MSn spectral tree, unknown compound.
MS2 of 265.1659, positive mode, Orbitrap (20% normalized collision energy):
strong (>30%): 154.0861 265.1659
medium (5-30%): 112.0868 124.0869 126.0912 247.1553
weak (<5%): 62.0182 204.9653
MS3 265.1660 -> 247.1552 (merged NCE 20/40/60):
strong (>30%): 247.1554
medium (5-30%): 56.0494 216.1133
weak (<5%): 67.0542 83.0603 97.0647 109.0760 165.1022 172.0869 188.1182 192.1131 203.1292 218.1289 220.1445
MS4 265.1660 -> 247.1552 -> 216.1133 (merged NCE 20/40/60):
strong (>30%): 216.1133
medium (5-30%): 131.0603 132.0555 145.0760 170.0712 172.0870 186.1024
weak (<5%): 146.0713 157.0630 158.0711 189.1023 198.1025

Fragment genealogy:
C13H21N4O2+ -(H2O)-> C13H19N4O+ -(CH5N)-> C12H14N3O+
Question: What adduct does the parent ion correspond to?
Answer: [M+H]+
Question: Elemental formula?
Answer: C13H20N4O2
Question: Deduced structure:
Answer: n1(C)ncc(NC(=O)C23CNCC2CCOC3)c1C
Question: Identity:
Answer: rac-(3aR,7aR)-N-(1,5-dimethyl-1H-pyrazol-4-yl)-octahydropyrano[3,4-c]pyrrole-3a-carboxamide
